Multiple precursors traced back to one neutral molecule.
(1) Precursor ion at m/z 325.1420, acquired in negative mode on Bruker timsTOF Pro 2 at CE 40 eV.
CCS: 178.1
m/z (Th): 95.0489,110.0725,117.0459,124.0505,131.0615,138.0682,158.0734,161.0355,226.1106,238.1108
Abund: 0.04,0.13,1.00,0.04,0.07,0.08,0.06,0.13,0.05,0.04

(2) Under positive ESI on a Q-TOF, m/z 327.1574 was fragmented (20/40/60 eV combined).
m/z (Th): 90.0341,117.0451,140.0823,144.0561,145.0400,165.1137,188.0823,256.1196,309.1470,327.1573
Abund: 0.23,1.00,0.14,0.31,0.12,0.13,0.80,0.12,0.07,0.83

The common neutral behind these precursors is 326.1493 from 325.1420 as [M-H]-, 326.1501 from 327.1574 as [M+H]+.
{"formula": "C16H18N6O2", "fragments": "from the [M+H]+ precursor, 188.0823 C10H10N3O+; 144.0561 C8H6N3+; 140.0823 C6H10N3O+; 117.0451 C7H5N2+; 90.0341 C6H4N+", "smiles": "CCc1n[nH]c(C2CN(C(=O)c3ccc(C#N)c(C)n3)CCO2)n1", "name": "6-[2-(3-ethyl-1H-1,2,4-triazol-5-yl)morpholine-4-carbonyl]-2-methylpyridine-3-carbonitrile"}
